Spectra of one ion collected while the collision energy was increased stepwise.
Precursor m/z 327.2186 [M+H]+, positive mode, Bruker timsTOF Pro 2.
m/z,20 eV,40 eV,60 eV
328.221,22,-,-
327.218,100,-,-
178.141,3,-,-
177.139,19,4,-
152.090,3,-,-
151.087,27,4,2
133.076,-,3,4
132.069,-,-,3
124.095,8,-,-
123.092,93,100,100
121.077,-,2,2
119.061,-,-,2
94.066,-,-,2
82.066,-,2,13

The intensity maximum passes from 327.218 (C19H27N4O+) at low energy to 123.092 (C7H11N2+) at high energy.
1. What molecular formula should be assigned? C19H26N4O
2. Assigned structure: Cc1nn(C)c(C)c1CC(=O)N1CC(C(C)C)Nc2ccccc21
3. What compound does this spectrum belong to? 1-[3-(propan-2-yl)-1,2,3,4-tetrahydroquinoxalin-1-yl]-2-(1,3,5-trimethyl-1H-pyrazol-4-yl)ethan-1-one
